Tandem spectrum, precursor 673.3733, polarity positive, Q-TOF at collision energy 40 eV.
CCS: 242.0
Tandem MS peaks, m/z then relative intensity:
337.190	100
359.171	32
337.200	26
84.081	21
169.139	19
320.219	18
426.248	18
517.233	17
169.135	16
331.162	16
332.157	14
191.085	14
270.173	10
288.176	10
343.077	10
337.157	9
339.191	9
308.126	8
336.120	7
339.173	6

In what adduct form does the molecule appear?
[2M+H]+
Mass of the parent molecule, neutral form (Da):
336.1838
Which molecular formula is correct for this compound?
C21H24N2O2
Fragmentation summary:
337.190 C21H25N2O2+, 169.135 C9H17N2O+, 84.081 C5H10N+
Which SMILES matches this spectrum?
O=C(Cc1cccc2ccccc12)N1CCCN(C(=O)C2CC2)CC1
